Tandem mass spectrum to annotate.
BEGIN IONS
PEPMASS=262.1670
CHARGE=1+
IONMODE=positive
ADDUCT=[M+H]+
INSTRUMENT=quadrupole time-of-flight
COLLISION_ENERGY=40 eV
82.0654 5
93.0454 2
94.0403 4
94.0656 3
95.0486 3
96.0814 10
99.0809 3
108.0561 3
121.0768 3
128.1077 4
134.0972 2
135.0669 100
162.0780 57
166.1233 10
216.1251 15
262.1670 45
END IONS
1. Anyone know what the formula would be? C13H19N5O
2. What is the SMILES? COCC1(C)CCN(c2ccc3nc(C)nn3n2)C1
